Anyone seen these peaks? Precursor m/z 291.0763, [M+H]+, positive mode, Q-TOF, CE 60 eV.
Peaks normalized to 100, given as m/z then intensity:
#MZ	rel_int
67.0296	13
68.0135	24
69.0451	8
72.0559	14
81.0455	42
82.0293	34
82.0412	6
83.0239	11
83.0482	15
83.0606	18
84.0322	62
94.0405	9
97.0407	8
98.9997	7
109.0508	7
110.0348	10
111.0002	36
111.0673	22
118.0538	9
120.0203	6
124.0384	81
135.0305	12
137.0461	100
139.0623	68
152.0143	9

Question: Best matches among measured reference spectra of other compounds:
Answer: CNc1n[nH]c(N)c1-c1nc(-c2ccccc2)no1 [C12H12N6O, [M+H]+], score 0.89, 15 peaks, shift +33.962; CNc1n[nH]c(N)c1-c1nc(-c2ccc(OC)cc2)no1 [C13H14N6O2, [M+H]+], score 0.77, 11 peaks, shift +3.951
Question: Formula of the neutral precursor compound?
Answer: C12H11ClN6O
Question: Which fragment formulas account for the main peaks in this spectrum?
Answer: 135.0305 C5H3N4O+; 111.0673 C4H7N4+; 111.0002 C6H4Cl+; 109.0508 C4H5N4+; 94.0405 C4H4N3+; 82.0412 C3H4N3+; 81.0455 C4H5N2+; 67.0296 C3H3N2+
Question: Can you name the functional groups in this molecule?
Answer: benzene ring, pyrazole, aryl chloride
Question: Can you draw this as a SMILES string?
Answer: CNc1n[nH]c(N)c1-c1nc(-c2cccc(Cl)c2)no1
